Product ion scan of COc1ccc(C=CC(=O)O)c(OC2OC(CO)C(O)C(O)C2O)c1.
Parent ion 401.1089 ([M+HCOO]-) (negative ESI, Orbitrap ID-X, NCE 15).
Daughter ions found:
>30%: m/z 193.0502 [C10H9O4-] 355.1012
